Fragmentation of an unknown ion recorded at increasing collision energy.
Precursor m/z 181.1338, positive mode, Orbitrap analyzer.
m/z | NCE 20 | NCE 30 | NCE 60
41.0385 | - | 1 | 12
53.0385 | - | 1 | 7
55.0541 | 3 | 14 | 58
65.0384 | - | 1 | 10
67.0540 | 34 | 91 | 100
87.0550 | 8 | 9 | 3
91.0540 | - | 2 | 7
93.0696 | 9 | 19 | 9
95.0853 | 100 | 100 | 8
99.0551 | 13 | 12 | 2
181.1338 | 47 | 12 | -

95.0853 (C7H11+) is most intense at low collision energy but is overtaken by 67.0540 (C5H7+) at high collision energy.
1. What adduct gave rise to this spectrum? [M+H]+
2. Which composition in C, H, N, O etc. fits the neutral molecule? C10H16N2O
3. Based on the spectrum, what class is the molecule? Organoheterocyclic compounds > Azolines > Oxazolines
4. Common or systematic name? Rilmenidine
5. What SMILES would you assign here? C1COC(NC(C2CC2)C2CC2)=N1
